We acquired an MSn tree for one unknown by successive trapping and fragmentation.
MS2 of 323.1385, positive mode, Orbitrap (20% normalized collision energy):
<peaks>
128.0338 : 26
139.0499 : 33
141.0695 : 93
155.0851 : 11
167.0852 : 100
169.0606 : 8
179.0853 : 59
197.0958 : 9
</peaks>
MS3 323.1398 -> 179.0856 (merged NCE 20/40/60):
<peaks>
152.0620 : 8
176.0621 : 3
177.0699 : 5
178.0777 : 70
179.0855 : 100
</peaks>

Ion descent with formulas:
C19H19N2O3+ -(C5H8N2O3)-> C14H11+
adduct	[M+H]+
formula	C19H18N2O3
smiles	Cc1nc(C(=O)N2CC(OCc3cccc4ccccc34)C2)co1
